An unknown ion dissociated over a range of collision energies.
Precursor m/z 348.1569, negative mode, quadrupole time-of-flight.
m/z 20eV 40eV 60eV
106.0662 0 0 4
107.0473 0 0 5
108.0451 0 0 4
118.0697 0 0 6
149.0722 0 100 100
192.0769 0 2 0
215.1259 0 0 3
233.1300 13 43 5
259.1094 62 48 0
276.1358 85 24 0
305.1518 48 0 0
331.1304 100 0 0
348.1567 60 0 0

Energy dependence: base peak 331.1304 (C17H19N2O5-) at low CE -> 149.0722 (C8H9N2O-) at high CE.
Adduct: [M-H]-. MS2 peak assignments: 331.1304 C17H19N2O5-, 305.1518 C16H21N2O4-, 276.1358 C14H18N3O3-, 259.1094 C14H15N2O3-, 233.1300 C13H17N2O2-, 149.0722 C8H9N2O-. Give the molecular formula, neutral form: C17H23N3O5. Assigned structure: NC(=O)NCc1ccc(C(=O)N(CCC(=O)O)CC2CCCO2)cc1.
